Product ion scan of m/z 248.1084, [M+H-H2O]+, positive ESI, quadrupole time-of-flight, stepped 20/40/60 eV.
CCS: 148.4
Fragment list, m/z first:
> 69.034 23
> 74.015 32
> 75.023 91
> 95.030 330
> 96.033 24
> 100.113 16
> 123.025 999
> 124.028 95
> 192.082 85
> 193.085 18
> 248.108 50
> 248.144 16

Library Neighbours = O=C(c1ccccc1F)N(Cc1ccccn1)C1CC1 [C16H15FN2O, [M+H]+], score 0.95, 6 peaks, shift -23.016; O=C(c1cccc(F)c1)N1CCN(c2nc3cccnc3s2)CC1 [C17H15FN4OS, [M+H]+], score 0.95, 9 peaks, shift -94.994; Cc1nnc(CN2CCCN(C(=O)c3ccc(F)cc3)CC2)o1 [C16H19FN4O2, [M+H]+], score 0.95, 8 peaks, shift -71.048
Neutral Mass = 265.1114
Formula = C14H16FNO3
Fragments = 192.082 C11H11FNO+, 123.025 C7H4FO+, 95.030 C6H4F+, 75.023 C6H3+, 74.015 C6H2+
Smiles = CC(CN(C(=O)c1ccccc1F)C1CC1)C(=O)O
